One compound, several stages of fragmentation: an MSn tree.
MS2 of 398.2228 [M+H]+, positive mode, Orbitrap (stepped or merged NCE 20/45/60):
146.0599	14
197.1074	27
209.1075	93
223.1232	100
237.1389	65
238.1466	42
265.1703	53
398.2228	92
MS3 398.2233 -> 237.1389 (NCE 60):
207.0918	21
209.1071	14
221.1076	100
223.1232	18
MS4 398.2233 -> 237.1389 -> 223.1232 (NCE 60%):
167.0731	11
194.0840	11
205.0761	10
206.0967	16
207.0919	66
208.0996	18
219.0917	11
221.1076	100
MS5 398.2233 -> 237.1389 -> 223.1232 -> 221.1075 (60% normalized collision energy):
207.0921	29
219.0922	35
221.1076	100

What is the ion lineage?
C26H28N3O+ -(C10H11NO)-> C16H17N2+ -(CH2)-> C15H15N2+ -(H2)-> C15H13N2+
1. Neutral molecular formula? C26H27N3O
2. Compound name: STAT5-IN-2
3. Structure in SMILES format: CC1(C)CCN(CCOc2ccc3[nH]ccc3c2)c2ccc(-c3cccnc3)cc21
